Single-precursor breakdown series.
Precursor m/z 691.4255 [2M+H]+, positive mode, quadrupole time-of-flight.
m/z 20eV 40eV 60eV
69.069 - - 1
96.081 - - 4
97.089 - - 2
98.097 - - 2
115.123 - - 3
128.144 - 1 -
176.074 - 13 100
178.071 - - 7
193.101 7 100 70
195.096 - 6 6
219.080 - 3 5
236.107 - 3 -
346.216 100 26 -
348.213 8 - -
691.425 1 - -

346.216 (C16H32N3O3S+) rules the low-energy spectrum, and 176.074 (C7H14NO2S+) rules the high-energy one.
fragments: 346.216 C16H32N3O3S+; 176.074 C7H14NO2S+
formula: C16H31N3O3S
smiles: N(C(=O)NC1CCN(S(C)(=O)=O)CC1C)C1CCCCCCC1
